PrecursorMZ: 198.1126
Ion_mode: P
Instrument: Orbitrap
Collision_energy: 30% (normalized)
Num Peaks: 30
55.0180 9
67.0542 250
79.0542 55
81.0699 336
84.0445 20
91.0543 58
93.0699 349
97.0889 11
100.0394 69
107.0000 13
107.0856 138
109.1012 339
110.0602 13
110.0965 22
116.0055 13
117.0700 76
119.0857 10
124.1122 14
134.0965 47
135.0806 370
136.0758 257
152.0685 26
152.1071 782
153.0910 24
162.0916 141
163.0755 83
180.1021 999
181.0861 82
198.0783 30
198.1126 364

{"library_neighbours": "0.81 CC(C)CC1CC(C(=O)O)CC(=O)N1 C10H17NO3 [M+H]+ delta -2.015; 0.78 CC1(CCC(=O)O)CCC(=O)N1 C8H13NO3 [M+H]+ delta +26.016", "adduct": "[M+H]+", "formula": "C10H15NO3", "fragments": "180.1021 C10H14NO2+, 152.1071 C9H14NO+, 136.0758 C8H10NO+, 135.0806 C9H11O+, 109.1012 C8H13+, 93.0699 C7H9+, 81.0699 C6H9+, 67.0542 C5H7+", "smiles": "O=C1CC(C(=O)O)C2CCCCC2N1"}
